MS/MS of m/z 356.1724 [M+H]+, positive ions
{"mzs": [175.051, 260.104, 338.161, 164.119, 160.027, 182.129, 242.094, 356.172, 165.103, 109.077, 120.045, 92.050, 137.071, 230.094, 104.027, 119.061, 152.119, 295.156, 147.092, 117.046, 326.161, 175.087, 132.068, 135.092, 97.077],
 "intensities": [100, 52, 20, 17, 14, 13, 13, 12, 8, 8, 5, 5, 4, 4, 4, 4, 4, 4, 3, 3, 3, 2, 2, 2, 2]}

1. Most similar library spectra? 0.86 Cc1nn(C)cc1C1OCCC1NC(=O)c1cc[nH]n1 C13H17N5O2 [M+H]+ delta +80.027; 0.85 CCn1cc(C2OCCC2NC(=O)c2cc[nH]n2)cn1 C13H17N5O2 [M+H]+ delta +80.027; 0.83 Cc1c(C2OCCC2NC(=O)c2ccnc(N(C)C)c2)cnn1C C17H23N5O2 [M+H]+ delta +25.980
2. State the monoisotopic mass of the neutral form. 355.1644
3. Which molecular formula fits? C18H21N5O3
4. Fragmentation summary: 338.161 C18H20N5O2+, 260.104 C13H14N3O3+, 182.129 C9H16N3O+, 175.051 C9H7N2O2+, 164.119 C9H14N3+
5. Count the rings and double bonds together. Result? 11
6. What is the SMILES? n1(C)ncc(C2OCCC2NC(=O)c2n[nH]c3c(OC)cccc23)c1C
7. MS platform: Bruker timsTOF Pro 2
8. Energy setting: stepped 20/40/60 eV
9. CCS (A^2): 190.8
